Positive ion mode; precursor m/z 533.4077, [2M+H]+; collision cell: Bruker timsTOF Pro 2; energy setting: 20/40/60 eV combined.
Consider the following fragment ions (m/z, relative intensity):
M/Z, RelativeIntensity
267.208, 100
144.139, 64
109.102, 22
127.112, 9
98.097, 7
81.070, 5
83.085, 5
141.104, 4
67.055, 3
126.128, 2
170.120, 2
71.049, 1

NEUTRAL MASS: 266.1994
FORMULA: C15H26N2O2
GROUPS: urea
SMILES: C1=CCC(NC(=O)NCC2CCOC2C(C)C)CC1
